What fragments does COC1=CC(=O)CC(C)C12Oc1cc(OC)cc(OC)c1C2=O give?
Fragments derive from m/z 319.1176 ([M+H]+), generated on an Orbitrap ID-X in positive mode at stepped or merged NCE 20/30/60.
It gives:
69.0333 58
95.0489 7
122.0361 12
138.0310 11
165.0548 60
166.0262 8
181.0498 100
184.0367 6
190.0625 10
223.0973 7
243.0654 6
251.0917 57
259.0964 5
287.0921 7
319.1182 57
